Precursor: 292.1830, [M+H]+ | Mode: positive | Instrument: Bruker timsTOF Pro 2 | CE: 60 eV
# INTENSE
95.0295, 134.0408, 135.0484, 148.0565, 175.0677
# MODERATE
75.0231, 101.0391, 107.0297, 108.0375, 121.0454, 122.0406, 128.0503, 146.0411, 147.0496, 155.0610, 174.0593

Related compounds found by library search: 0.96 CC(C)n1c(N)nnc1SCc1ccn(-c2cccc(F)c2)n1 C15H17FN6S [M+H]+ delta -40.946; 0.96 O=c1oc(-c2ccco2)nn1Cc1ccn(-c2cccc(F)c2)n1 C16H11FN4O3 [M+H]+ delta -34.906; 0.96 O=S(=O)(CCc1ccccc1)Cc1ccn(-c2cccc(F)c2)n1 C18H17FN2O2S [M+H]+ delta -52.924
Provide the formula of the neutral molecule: C16H22FN3O
What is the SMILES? CCC(CC)(CO)NCc1ccn(-c2cccc(F)c2)n1
